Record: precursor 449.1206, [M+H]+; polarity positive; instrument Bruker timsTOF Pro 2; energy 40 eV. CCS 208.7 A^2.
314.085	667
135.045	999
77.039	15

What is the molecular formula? C21H24N2O5S2
Any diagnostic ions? 135.045 = methylenedioxybenzyl or methoxybenzoyl
Unsaturation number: 11
Tentative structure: COc1ccccc1C(=O)Nc1sc2c(c1C(=O)NC1CCS(=O)(=O)C1)CCCC2
What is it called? N-(1,1-dioxo-1lambda6-thiolan-3-yl)-2-(2-methoxybenzamido)-4,5,6,7-tetrahydro-1-benzothiophene-3-carboxamide
